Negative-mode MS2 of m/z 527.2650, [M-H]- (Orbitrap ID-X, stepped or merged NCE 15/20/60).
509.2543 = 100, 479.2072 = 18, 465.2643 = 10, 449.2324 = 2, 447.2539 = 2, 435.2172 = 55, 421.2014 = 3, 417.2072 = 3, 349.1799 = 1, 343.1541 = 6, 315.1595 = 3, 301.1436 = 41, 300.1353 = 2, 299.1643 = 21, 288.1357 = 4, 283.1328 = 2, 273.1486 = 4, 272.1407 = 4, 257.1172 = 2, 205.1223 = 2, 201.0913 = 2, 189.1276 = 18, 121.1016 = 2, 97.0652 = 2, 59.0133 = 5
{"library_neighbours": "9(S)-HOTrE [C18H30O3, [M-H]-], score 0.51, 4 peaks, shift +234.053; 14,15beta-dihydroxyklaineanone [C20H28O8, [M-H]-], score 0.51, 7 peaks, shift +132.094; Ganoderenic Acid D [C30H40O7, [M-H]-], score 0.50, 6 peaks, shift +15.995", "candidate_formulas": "C30H40O8 (-0.1 ppm), C24H46Cl2N2O6 (-1.9 ppm), C24H33F5N8 (-4.8 ppm); 127 CHNOPSFCl formulas within 5 ppm", "formula": "C30H40O8", "diagnostic_ions": "59.0133 = acetate or sugar cross-ring ion", "smiles": "CC(CC(=O)CC(C)C1CC(=O)C2(C)C3=C(C(=O)C(O)C12C)C1(C)CCC(=O)C(C)(C)C1CC3=O)C(=O)O", "name": "Deacetyl ganoderic acid F"}
